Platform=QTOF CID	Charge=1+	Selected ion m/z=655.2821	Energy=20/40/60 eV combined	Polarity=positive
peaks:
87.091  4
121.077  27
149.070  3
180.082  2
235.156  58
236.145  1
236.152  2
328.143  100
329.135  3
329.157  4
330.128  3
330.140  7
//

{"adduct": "[2M+H]+", "neutral_mass": "327.1365", "formula": "C13H21N5O3S", "fragments": "328.143 C13H22N5O3S+, 235.156 C12H19N4O+, 149.070 C8H9N2O+, 121.077 C7H9N2+, 87.091 C4H11N2+", "smiles": "CNS(=O)(=O)N1CCN(C(=O)C2CCc3cn[nH]c3C2)CC1"}
